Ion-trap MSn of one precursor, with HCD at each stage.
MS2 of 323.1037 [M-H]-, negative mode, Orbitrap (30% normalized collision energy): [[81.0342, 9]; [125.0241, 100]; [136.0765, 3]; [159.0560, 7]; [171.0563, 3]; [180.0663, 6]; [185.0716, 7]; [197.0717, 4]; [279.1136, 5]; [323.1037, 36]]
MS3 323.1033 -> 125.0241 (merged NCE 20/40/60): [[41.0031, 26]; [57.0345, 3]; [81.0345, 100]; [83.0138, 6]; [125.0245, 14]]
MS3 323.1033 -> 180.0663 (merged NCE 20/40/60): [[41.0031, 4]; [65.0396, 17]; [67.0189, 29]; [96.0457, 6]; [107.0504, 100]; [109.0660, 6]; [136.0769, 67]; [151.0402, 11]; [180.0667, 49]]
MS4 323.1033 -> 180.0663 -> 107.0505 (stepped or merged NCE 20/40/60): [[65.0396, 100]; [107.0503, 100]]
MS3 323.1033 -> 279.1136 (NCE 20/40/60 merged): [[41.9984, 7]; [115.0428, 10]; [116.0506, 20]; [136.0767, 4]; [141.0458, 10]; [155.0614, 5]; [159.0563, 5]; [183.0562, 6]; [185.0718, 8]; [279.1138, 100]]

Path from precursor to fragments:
C18H15N2O4- -(C12H10N2O)-> C6H5O3-
C18H15N2O4- -(C9H5NO)-> C9H10NO3- -(C2H3NO2)-> C7H7O-
C18H15N2O4- -(CO2)-> C17H15N2O2-
formula	C18H16N2O4
smiles	Cc1cc(OC2CN(C(=O)c3ccc4[nH]ccc4c3)C2)cc(=O)o1
